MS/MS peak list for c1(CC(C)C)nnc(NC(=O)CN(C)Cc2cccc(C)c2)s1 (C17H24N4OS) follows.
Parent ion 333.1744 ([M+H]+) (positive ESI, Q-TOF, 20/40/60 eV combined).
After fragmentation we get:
#peak_mz|RA|ion
77.038|5.2|C6H5+
79.054|5.7|C6H7+
103.054|4.3|C8H7+
105.070|100.0|C8H9+
148.113|47.3|C10H14N+
158.075|2.5|C6H12N3S+
333.175|20.6|C17H25N4OS+
